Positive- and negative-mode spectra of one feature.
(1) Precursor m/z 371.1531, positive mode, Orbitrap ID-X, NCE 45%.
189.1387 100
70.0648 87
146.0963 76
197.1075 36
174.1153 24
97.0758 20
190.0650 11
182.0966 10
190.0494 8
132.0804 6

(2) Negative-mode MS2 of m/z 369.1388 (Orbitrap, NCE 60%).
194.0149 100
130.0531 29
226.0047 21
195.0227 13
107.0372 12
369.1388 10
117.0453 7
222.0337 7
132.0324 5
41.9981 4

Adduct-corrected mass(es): 370.1458 from 371.1531 as [M+H]+, 370.1461 from 369.1388 as [M-H]-.
{"formula": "C19H22N4O2S", "fragments": "from the [M-H]- precursor, 222.0337 C9H8N3O2S-; 195.0227 C8H7N2O2S-; 194.0149 C8H6N2O2S-; 130.0531 C8H6N2-; 117.0453 C7H5N2-", "smiles": "Cc1ccccc1N1CCN(CC2=NS(=O)(=O)c3ccccc3N2)CC1"}
